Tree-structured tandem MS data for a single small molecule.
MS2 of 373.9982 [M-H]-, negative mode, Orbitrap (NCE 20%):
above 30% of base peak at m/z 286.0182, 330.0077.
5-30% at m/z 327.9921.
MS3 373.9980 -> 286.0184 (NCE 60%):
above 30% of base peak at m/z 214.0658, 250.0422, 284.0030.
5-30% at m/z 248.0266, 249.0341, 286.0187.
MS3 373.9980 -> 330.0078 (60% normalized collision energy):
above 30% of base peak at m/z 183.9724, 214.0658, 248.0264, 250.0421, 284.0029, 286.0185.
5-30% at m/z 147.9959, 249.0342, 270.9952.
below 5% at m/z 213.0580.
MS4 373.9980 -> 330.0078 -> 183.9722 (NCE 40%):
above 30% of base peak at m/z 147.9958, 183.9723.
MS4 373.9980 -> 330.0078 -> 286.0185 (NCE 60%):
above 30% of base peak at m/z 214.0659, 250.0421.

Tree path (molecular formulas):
C18H10Cl2NO4- -(C2O4)-> C16H10Cl2N-
C18H10Cl2NO4- -(CO2)-> C17H10Cl2NO2- -(C9H6O2)-> C8H4Cl2N-
C18H10Cl2NO4- -(CO2)-> C17H10Cl2NO2- -(CO2)-> C16H10Cl2N-
1. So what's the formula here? C18H11Cl2NO4
2. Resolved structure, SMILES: O=C(O)C(=Cc1c(C(=O)O)[nH]c2cc(Cl)cc(Cl)c12)c1ccccc1
